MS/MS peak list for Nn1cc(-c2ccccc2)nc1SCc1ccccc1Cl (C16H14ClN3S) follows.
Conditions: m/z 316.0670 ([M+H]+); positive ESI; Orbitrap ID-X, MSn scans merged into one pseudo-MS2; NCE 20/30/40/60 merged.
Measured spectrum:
medium, 5-30%: m/z 103.0415 / 174.0245 [C9H6N2S+] / 175.0324 [C9H7N2S+]
strong, above 30% of base peak: m/z 89.0384 [C7H5+] / 117.0571 / 125.0150 [C7H6Cl+] / 191.0510 [C9H9N3S+] / 316.0667 [C16H15ClN3S+]
